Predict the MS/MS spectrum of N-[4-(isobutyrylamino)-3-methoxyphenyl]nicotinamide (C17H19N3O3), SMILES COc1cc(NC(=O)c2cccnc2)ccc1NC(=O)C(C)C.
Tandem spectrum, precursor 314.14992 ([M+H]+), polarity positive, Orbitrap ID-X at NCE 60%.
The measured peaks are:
41.03868 32
43.05432 53
78.03397 20
106.02905 100
123.05562 44
125.04750 25
138.07933 19
229.08603 75
244.10957 22
